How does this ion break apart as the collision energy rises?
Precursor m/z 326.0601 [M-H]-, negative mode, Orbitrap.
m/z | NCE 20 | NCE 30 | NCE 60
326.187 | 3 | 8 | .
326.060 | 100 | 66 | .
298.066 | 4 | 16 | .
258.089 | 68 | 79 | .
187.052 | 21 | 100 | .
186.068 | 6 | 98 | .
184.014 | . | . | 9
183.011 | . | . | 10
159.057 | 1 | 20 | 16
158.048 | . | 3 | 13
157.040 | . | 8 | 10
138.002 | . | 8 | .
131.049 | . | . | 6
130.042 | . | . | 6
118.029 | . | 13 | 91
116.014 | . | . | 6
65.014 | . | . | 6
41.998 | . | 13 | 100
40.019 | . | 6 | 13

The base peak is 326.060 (C16H12N3O3S-) when the collision energy is low and 41.998 (CNO-) when it is high.
fragments: 298.066 C15H12N3O2S-; 187.052 C10H7N2O2-; 186.068 C10H8N3O-; 159.057 C9H7N2O-; 158.048 C9H6N2O-; 157.040 C9H5N2O-; 41.998 CNO-; 40.019 C2H2N-
formula: C16H13N3O3S
smiles: O=C(NCc1ccsc1)c1cc(-c2ccc3c(c2)OCO3)n[nH]1
